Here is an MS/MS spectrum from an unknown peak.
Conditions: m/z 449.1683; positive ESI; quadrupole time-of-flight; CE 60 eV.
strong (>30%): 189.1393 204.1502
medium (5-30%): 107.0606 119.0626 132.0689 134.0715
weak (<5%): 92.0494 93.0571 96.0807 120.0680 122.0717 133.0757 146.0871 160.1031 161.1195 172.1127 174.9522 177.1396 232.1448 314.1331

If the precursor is [M+H]+, then M = 449.1683 - 1.0073 = 448.1610 Da.
formula_candidates=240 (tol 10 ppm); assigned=C21H28N4O3S2; error=+1.7 ppm; rdbe=10
Here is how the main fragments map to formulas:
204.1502 C12H18N3+, loss of C9H11NO3S2
189.1393 C12H17N2+, loss of C9H12N2O3S2
134.0715 C7H8N3+, loss of C14H21NO3S2
132.0689 C8H8N2+, loss of C13H21N2O3S2
107.0606 C6H7N2+, loss of C15H22N2O3S2
Assign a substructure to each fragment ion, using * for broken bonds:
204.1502 *NCc1ccc(N2CCCCCC2)nc1
189.1393 *Cc1ccc(N2CCCCCC2)nc1
107.0606 *NCc1ccc(*)nc1
We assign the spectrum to N-{[6-(azepan-1-yl)pyridin-3-yl]methyl}-3-(pyrrolidine-1-sulfonyl)thiophene-2-carboxamide, formula C21H28N4O3S2, SMILES O=C(NCc1ccc(N2CCCCCC2)nc1)c1sccc1S(=O)(=O)N1CCCC1.
